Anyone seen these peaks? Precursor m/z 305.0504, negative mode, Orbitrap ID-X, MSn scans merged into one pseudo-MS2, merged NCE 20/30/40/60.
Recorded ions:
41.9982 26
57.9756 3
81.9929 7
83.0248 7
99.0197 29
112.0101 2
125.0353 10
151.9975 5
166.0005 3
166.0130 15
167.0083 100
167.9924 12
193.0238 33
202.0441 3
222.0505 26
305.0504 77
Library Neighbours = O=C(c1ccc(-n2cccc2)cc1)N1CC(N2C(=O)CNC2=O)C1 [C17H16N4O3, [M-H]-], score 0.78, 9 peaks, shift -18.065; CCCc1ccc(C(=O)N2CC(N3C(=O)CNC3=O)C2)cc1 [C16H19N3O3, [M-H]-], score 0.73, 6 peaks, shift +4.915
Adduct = [M-H]-
Neutral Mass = 306.0587
Formula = C13H11FN4O2S
Fragments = 222.0505 C10H9FN3S-, 193.0238 C9H6FN2S-, 167.0083 C7H4FN2S-, 166.0130 C8H5FNS-, 125.0353 C5H5N2O2-, 99.0197 C3H3N2O2-, 81.9929 C3NO2-, 41.9982 CNO-
Smiles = O=C1CNC(=O)N1C1CN(c2nc3c(F)cccc3s2)C1
